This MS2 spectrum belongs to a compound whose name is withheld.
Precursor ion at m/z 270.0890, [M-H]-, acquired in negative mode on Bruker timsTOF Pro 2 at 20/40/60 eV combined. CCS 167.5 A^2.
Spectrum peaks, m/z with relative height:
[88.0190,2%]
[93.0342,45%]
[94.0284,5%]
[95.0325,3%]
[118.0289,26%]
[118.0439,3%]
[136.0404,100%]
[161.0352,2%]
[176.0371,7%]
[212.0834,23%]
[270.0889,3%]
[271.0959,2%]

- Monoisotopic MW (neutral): 271.0957
- Precursor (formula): C14H12N3O3-
- Single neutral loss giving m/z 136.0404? C7H6N2O
- Formula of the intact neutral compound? C14H13N3O3
- Resolved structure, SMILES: NC(=O)c1ccc(OCC(=O)Nc2ccccn2)cc1
- Assigned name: 4-{[(pyridin-2-yl)carbamoyl]methoxy}benzamide
